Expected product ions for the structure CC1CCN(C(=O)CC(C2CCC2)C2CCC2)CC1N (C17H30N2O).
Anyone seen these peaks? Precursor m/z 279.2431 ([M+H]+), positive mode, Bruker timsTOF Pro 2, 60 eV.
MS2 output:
| m/z | rel. int. |
|---|---|
| 65.0387 | 4 |
| 66.0463 | 2 |
| 67.0546 | 20 |
| 68.0494 | 2 |
| 69.0701 | 15 |
| 70.0656 | 5 |
| 77.0387 | 24 |
| 79.0544 | 69 |
| 81.0701 | 80 |
| 91.0547 | 6 |
| 93.0705 | 6 |
| 95.0853 | 7 |
| 96.0812 | 3 |
| 98.0966 | 100 |
